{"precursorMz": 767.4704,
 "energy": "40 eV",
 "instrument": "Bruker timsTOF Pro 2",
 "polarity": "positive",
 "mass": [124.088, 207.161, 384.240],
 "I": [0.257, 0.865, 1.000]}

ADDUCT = [2M+H]+
NEUTRAL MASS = 383.2321
FORMULA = C21H29N5O2
FRAGMENTS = 384.240 C21H30N5O2+, 207.161 C11H19N4+, 124.088 C6H10N3+
SMILES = CCOc1ccccc1CNC(=O)N1CCCCC1c1nnc2n1CCCC2
